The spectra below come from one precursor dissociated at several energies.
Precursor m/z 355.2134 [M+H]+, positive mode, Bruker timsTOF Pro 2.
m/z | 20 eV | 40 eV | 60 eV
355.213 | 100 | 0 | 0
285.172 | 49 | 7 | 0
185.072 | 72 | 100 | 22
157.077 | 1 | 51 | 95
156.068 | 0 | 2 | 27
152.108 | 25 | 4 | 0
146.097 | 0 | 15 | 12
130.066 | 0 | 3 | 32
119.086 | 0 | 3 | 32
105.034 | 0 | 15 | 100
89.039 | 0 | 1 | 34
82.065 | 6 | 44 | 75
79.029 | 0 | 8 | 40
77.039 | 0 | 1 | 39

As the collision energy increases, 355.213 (C20H27N4O2+) gives way to 105.034 (C7H5O+) as the dominant ion.
Q: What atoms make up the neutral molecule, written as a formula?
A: C20H26N4O2
Q: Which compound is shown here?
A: N-[1-(2-methylpropanoyl)piperidin-4-yl]-4-[(1H-pyrazol-1-yl)methyl]benzamide
Q: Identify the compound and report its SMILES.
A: CC(C)C(=O)N1CCC(NC(=O)c2ccc(Cn3cccn3)cc2)CC1
